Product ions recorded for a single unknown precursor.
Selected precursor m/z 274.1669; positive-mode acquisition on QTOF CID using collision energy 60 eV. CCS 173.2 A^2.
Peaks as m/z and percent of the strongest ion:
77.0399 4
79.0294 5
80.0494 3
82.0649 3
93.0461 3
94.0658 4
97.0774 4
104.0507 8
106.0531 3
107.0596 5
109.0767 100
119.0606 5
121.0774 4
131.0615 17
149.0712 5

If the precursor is [M+H]+, then M = 274.1669 - 1.0073 = 273.1596 Da.
For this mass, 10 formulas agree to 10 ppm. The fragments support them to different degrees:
C11H20FN5O2 -1.8 ppm, 80%
C14H19N5O +2.4 ppm, 100%
C12H24N3O2P -3.6 ppm, 80%
C11H23N5OS -9.9 ppm, 80%
C14H19N5O is favoured by the fragmentation data (+2.4 ppm; RDBE 8).
Peak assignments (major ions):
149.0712 C8H9N2O+, loss of C6H11N3
131.0615 C8H7N2+, loss of C6H13N3O
119.0606 C7H7N2+, loss of C7H13N3O
109.0767 C6H9N2+, loss of C8H11N3O
107.0596 C6H7N2+, loss of C8H13N3O
104.0507 C7H6N+, loss of C7H14N4O
79.0294 C4H3N2+, loss of C10H17N3O
Candidate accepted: Cc1c(CNC(=O)c2cncnc2C(C)C)cnn1C, C14H19N5O.
